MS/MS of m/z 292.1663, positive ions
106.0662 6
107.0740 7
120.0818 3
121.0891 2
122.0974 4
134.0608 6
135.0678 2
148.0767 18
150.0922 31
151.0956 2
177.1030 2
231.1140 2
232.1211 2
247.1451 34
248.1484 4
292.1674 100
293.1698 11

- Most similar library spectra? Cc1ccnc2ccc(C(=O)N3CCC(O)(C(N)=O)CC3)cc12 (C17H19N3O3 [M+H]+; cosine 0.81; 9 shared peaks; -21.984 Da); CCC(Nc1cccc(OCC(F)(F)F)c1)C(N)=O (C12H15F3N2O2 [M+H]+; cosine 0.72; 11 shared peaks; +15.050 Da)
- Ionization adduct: [M+H]+
- Formula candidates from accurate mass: C15H21N3O3 (+2.5 ppm), C15H21F4N (-6.8 ppm), C12H25N3O3S (-9.1 ppm), C10H19F2N7O (-9.9 ppm); 15 CHNOPSFCl formulas within 10 ppm
- Deduce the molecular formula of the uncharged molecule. C15H21N3O3
- Fragment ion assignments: 247.1451 C14H19N2O2+; 150.0922 C9H12NO+; 148.0767 C9H10NO+; 107.0740 C7H9N+; 106.0662 C7H8N+
- Losses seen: CH3NO (formamide (or NH3 + CO)) to 247.1451
- Give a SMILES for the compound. CC(C)c1ccc(C(=O)N2CCC(O)(C(N)=O)CC2)cn1
- Compound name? 4-hydroxy-1-[6-(propan-2-yl)pyridine-3-carbonyl]piperidine-4-carboxamide
- Instrument: Bruker timsTOF Pro 2
- Energy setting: 20/40/60 eV combined
- CCS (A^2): 172.4
